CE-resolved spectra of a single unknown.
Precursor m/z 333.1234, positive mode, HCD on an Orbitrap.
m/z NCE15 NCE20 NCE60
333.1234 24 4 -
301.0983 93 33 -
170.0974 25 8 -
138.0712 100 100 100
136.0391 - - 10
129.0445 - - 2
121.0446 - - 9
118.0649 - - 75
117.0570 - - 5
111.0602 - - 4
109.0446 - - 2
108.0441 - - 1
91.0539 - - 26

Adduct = [M+H]+
Fragments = 301.0983 C16H14FN2O3+, 170.0974 C9H13FNO+, 138.0712 C8H9FN+, 118.0649 C8H8N+, 91.0539 C7H7+
Formula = C17H17FN2O4
Smiles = COC(CNC(=O)Nc1ccc2c(c1)OCO2)c1cccc(F)c1
